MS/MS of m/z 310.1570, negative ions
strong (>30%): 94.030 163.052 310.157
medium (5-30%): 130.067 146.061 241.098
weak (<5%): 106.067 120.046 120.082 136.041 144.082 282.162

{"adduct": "[M-H]-", "formula": "C18H21N3O2", "fragments": "163.052 C8H7N2O2-, 130.067 C9H8N-, 94.030 C5H4NO-", "smiles": "c1ccc(N2CCN(C(=O)c3cc[nH]c(=O)c3)CC2)c(C)c1C", "instrument": "Bruker timsTOF Pro 2", "collision_energy": "40 eV", "ccs": "189.3"}
